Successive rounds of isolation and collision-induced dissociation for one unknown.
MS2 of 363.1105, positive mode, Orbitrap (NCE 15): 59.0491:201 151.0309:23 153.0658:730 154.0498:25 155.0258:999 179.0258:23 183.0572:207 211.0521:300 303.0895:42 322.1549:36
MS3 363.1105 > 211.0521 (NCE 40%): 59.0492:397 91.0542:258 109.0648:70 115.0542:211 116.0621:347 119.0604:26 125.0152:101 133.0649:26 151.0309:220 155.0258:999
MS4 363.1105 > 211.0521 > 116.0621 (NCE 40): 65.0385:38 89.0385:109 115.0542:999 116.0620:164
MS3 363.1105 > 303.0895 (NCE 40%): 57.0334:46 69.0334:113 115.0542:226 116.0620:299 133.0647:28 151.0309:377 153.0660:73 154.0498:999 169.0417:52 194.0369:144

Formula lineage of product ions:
C18H20ClN2O4+ -(C7H8N2O2)-> C11H12ClO2+ -(C2H4ClO2)-> C9H8+
C18H20ClN2O4+ -(C2H4O2)-> C16H16ClN2O2+
{"adduct": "[M+H]+", "formula": "C18H19ClN2O4", "smiles": "CCC(NC(=O)c1cc(C2CC2)on1)(C(=O)OC)c1ccc(Cl)cc1"}
